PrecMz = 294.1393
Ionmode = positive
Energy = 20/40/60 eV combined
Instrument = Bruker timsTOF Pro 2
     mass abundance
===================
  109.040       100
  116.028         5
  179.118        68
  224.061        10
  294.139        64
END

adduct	[M+H]+
formula	C13H19N5OS
groups	amide; pyrazole
smiles	CCC(CC)n1nc(C(=O)Nc2nnc(C)s2)cc1C
name	5-methyl-N-(5-methyl-1,3,4-thiadiazol-2-yl)-1-(pentan-3-yl)-1H-pyrazole-3-carboxamide
